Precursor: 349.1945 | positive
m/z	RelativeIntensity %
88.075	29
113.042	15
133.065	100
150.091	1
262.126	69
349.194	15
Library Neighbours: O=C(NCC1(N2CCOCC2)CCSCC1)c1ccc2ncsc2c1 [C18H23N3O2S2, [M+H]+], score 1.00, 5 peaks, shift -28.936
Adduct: [M+H]+
Formula: C19H28N2O2S
Fragments: 262.126 C15H20NOS+; 133.065 C9H9O+; 88.075 C4H10NO+
Rdbe: 7
Smiles: Cc1ccc(C)c(C(=O)NCC2(N3CCOCC3)CCSCC2)c1
Instrument: Orbitrap ID-X
Collision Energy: NCE 30
